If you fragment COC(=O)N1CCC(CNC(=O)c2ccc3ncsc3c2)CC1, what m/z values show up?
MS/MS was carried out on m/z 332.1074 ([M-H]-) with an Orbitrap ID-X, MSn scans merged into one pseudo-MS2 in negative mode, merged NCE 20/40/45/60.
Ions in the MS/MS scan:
strong (>30%): 134.0069 [C7H4NS-] 57.9756 332.1067
medium (5-30%): 125.0281 218.0288 188.9897 41.9980 [CNO-]
